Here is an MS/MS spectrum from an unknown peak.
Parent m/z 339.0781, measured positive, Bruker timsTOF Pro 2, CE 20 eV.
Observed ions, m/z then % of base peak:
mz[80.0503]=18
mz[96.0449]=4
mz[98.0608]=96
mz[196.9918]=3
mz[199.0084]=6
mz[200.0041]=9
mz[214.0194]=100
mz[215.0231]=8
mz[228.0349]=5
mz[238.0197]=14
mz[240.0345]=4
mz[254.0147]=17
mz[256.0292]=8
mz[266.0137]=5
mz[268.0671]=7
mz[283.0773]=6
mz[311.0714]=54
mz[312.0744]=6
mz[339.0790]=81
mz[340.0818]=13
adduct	[M+H]+
fragments	214.0194 C10H10Cl2N+; 200.0041 C9H8Cl2N+; 199.0084 C10H9Cl2+; 98.0608 C5H8NO+; 80.0503 C5H6N+
formula	C15H16Cl2N4O
rdbe	9
smiles	CCn1cc(C(=O)N2CCc3cc(Cl)cc(Cl)c3C2C)nn1
